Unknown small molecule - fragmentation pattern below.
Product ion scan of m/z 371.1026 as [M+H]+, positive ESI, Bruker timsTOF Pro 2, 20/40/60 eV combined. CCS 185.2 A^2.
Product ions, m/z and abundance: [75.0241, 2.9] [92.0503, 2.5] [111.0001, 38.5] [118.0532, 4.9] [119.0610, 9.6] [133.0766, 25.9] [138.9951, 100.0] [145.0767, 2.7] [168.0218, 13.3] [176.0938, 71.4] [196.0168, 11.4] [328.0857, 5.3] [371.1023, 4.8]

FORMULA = C17H15ClN6O2
SMILES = Cn1nnnc1-c1cccc(NC(=O)CNC(=O)c2cccc(Cl)c2)c1
